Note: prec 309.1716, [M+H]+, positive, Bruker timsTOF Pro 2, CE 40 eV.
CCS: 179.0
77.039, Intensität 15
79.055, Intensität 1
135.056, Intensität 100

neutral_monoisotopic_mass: 308.1637
Formula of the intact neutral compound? C18H20N4O
Output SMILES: C1CC1c1cc(C(=O)Nc2ccccc2C#N)nn1C(C)(C)C
